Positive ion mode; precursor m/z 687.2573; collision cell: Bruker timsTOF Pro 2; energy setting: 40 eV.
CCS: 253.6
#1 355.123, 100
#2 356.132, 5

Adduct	[2M+Na]+
Formula	C18H18F2N2O2
Rdbe	10
